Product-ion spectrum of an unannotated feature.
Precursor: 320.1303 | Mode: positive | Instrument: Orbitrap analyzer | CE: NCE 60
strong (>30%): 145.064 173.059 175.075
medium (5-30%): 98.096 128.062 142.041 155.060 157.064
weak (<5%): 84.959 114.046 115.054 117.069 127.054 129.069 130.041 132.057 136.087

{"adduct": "[M+H]+", "precursor_ion": "C17H22NO3S+", "fragments": "157.064 C11H9O+; 145.064 C10H9O+; 142.041 C10H6O+", "formula": "C17H21NO3S", "rdbe": "8", "smiles": "COc1ccc(S(=O)(=O)N2CCCC(C)C2)c2ccccc12"}
